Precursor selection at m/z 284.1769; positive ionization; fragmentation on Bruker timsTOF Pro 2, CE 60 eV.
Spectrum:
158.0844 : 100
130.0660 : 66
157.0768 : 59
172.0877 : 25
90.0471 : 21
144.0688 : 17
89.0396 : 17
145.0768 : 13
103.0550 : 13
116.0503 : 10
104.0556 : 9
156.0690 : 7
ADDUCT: [M+H]+
FORMULA: C17H21N3O
SMILES: O=C(NCc1ccc(-n2ccnc2)cc1)C1CCCCC1
NAME: N-{[4-(1H-imidazol-1-yl)phenyl]methyl}cyclohexanecarboxamide
